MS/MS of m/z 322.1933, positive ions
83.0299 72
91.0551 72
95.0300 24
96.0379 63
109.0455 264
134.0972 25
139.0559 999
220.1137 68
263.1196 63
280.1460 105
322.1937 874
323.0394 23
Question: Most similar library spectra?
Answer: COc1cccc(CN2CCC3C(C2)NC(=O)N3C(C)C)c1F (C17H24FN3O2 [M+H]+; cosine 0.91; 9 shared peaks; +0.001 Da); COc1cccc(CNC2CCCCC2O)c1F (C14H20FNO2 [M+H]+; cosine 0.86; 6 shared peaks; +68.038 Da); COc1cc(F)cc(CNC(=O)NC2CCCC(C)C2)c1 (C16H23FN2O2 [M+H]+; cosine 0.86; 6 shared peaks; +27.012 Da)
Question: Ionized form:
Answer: [M+H]+
Question: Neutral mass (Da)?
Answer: 321.1853
Question: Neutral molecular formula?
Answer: C17H24FN3O2
Question: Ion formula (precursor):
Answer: C17H25FN3O2+
Question: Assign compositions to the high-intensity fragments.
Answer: 280.1460 C14H19FN3O2+; 220.1137 C13H15FNO+; 139.0559 C8H8FO+; 109.0455 C7H6F+; 83.0299 C5H4F+
Question: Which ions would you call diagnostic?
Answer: 109.0455 = fluorobenzyl
Question: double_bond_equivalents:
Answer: 7
Question: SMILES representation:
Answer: COc1cc(F)cc(CN2CCC3C(C2)NC(=O)N3C(C)C)c1
Question: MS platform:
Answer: Bruker timsTOF Pro 2
Question: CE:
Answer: 20/40/60 eV combined
Question: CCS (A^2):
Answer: 177.0
